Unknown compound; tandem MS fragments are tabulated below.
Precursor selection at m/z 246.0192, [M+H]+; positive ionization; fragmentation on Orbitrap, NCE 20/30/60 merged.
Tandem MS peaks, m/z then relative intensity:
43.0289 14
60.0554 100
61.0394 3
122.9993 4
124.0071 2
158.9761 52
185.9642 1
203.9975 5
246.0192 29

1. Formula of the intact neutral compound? C9H9Cl2N3O
2. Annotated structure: NC(N)=NC(=O)Cc1c(Cl)cccc1Cl
3. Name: guanfacine
